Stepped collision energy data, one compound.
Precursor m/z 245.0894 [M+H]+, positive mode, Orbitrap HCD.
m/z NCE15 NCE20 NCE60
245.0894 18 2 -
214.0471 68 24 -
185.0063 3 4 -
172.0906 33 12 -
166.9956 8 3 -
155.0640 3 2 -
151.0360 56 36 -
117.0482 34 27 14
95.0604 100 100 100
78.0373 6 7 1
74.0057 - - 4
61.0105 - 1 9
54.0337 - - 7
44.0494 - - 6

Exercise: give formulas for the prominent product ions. 214.0471 C8H12N3S2+, 172.0906 C7H14N3S+, 151.0360 C4H11N2S2+, 117.0482 C4H9N2S+, 95.0604 C5H7N2+. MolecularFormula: C9H16N4S2. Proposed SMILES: CN=C(S)NCCSCc1nc[nH]c1C. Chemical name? Metiamide.
